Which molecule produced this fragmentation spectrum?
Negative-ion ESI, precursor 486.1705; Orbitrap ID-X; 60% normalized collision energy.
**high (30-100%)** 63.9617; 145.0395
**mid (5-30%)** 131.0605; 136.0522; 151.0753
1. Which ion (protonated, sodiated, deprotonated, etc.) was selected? [M-H]-
2. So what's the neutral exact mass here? 487.1777
3. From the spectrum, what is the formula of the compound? C24H29N3O6S
4. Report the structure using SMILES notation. c1(CS(=O)(=O)c2nc3ccccc3n2CC(=O)N2CC(C)OC(C)C2)cc(OC)cc(OC)c1
